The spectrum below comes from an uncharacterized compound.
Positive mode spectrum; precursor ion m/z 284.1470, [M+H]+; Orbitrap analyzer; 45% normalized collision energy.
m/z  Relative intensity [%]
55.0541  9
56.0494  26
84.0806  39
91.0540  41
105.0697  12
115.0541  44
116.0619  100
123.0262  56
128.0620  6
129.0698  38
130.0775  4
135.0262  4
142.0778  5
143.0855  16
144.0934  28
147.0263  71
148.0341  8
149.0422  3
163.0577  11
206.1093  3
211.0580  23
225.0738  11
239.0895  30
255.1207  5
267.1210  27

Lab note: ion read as [M+H]+, so M = 284.1470 - 1.0073 = 283.1397 Da.
Entry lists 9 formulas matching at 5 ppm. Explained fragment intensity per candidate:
C18H21NS +0.9 ppm, 100%
C10H17N7O3 +1.5 ppm, 83%
C8H19F2N7S +2.3 ppm, 82%
C15H22FNOS -3.1 ppm, 95%
C8H22N5O4P -4.3 ppm, 63%
Most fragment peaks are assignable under C18H21NS, so it is kept (+0.9 ppm, RDBE 9).
Fragment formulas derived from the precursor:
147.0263 C9H7S+, loss of C9H15N
123.0262 C7H7S+, loss of C11H15N
116.0619 C9H8+, loss of C9H14NS
115.0541 C9H7+, loss of C9H15NS
91.0540 C7H7+, loss of C11H15NS; benzyl/tropylium
Interpreted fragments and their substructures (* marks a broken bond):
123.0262 *Sc1ccc(C)cc1
91.0540 *c1ccc(C)cc1
What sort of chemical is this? Piperidines / Phenylpiperidines
Final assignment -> Tedatioxetine, C18H21NS, Cc1ccc(Sc2ccccc2C2CCNCC2)cc1
